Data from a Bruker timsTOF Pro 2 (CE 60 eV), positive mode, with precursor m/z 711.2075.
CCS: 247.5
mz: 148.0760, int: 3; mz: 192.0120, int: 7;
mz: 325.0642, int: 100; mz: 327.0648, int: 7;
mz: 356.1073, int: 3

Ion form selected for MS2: [2M+H]+
neutral_monoisotopic_mass: 355.0991
Composition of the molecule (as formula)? C18H17N3O3S
Can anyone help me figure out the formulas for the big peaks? 325.0642 C17H13N2O3S+; 192.0120 C9H6NO2S+; 148.0760 C9H10NO+
Top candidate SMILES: CNC(=O)c1cccc(CNC(=O)c2coc(-c3csc(C)n3)c2)c1
